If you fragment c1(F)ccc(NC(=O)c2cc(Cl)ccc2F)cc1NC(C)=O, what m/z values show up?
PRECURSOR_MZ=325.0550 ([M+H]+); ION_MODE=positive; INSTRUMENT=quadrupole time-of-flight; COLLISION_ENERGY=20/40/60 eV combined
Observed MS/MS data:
156.986[100] / 325.055[57] C15H12ClF2N2O2+ / 283.045[41] C13H10ClF2N2O+ / 128.991[35] C6H3ClF+ / 128.051[16] / 307.044[12] C15H10ClF2N2O+ / 110.040[9] C6H5FN+ / 265.034[7] C13H8ClF2N2+ / 108.045[5]
CCS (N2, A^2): 170.8
